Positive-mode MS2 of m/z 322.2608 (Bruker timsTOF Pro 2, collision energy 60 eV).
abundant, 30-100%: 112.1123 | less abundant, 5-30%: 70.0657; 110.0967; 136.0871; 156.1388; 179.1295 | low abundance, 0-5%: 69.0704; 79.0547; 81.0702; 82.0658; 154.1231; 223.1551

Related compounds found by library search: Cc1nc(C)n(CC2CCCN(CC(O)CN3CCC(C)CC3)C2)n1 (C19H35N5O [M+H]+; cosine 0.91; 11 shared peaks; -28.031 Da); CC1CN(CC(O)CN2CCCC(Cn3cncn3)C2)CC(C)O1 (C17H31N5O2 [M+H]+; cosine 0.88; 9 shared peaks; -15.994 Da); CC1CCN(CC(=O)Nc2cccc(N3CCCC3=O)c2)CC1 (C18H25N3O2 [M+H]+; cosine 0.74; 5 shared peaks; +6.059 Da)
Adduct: [M+H]+
Candidate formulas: C17H31N5O (+2.1 ppm), C16H36ClN3O (-3.6 ppm), C16H35NO5 (+6.2 ppm), C14H35N5OS (-8.4 ppm); 6 CHNOPSFCl formulas within 10 ppm
Best-fit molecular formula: C17H31N5O
Enter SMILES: CC1CCN(CC(O)CN2CCCC(Cn3cncn3)C2)CC1
